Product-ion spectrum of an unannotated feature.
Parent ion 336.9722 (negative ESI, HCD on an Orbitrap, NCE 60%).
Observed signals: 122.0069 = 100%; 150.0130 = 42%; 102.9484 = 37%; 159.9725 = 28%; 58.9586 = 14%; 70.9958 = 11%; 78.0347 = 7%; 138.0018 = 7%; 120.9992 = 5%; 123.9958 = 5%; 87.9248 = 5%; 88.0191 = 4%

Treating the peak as [M-H]- leaves a neutral of 336.9722 + 1.0073 = 337.9795 Da.
Neutral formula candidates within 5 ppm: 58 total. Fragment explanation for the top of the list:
C12H8ClN4O2PS +0.2 ppm, 79%
C13H8Cl2N4OS -0.3 ppm, 79%
C8H5ClF2N6O3S -1.7 ppm, 79%
C11H4ClFN6O2S +1.7 ppm, 79%
Fragment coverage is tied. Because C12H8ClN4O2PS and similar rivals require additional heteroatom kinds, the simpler C13H8Cl2N4OS is chosen (-0.3 ppm; RDBE 11).
What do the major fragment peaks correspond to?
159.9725 C6H4Cl2N-, loss of C7H3N3OS
150.0130 C6H4N3S-, loss of C7H3Cl2NO
123.9958 C6H3ClN-, loss of C7H4ClN3OS
88.0191 C6H2N-, loss of C7H5Cl2N3OS
Give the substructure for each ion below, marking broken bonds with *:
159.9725 *Nc1ccc(Cl)c(Cl)c1
150.0130 *Nc1ccc2nnsc2c1
Assigned: BTdCPU / C13H8Cl2N4OS / O=C(Nc1ccc(Cl)c(Cl)c1)Nc1ccc2nnsc2c1
